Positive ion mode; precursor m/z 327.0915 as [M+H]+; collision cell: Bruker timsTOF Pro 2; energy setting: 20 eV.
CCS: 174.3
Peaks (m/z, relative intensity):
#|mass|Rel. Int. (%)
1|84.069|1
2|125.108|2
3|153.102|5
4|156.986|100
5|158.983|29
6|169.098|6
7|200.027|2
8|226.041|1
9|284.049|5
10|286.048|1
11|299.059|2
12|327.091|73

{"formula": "C15H16ClFN2O3", "smiles": "O=C1OCCC1N1CCN(C(=O)c2ccc(F)cc2Cl)CC1"}
